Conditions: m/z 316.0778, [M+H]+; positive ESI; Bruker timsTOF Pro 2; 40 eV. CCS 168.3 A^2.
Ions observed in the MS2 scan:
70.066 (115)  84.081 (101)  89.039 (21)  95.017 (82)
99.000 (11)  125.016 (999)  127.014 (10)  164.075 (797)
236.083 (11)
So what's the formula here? C14H18ClNO3S
Elucidated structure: CS(=O)(=O)CC1CCCN1C(=O)Cc1ccc(Cl)cc1
